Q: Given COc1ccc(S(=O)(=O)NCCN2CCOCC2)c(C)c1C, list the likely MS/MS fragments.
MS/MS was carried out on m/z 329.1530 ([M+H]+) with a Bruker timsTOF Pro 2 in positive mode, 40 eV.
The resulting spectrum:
# High (> 30 %)
105.071 [C8H9+] / 114.092 [C6H12NO+] / 100.076 [C5H10NO+] / 107.086 [C8H11+] / 135.081 [C9H11O+] / 91.055 [C7H7+] / 151.076
# Mid (5–30 %)
79.055 [C6H7+] / 117.070 [C9H9+] / 199.043 [C9H11O3S+] / 70.065 [C4H8N+] / 193.065 / 115.055 [C9H7+] / 112.076 [C6H10NO+] / 77.039 [C6H5+] / 84.081 [C5H10N+] / 242.085 [C11H16NO3S+] / 103.055 [C8H7+]
